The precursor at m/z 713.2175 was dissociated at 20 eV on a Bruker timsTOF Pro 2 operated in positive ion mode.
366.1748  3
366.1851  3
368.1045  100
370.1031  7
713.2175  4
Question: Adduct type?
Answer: [2M+Na]+
Question: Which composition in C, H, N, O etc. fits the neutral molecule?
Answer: C17H19N3O3S
